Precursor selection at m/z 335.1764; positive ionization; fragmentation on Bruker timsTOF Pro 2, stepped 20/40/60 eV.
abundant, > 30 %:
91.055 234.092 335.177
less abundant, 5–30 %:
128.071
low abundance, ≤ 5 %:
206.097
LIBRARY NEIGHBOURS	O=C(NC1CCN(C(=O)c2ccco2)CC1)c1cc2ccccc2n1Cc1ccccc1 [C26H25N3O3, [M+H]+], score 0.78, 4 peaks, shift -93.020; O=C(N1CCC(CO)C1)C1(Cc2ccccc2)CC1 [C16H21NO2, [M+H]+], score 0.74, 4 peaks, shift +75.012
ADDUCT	[M+H]+
CANDIDATE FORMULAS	C18H23FN2O3 (-0.4 ppm), C21H22N2O2 (+3.0 ppm), C10H22N8O5 (-6.6 ppm), C10H24F2N4O6 (+8.2 ppm); 38 CHNOPSFCl formulas within 10 ppm
FORMULA	C21H22N2O2
FRAGMENTS	234.092 C16H12NO+, 128.071 C6H10NO2+, 91.055 C7H7+
RDBE	12
NAME	1-benzyl-3-(2-methylmorpholine-4-carbonyl)-1H-indole
SMILES	CC1CN(C(=O)c2cn(Cc3ccccc3)c3ccccc23)CCO1
